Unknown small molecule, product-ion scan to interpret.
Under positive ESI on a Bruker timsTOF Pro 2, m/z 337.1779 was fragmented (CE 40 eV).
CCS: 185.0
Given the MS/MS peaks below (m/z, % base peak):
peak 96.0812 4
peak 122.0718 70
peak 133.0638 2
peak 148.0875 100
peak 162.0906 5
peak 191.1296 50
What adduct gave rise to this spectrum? [M+H]+
Anyone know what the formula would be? C18H20N6O
SMILES: CC(c1nc(-c2ccccc2)no1)N1CCN(c2ncccn2)CC1
